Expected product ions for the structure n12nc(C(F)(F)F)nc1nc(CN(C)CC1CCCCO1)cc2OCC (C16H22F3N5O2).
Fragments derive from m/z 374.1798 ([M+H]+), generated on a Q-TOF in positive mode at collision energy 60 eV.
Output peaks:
BEGIN PEAKS
70.065	628 <C4H8N+>
81.070	593 <C6H9+>
96.044	648
189.039	1000 <C6H4F3N4+>
191.054	678 <C6H6F3N4+>
205.034	582 <C6H4F3N4O+>
217.033	533 <C7H4F3N4O+>
232.081	593 <C8H9F3N5+>
END PEAKS
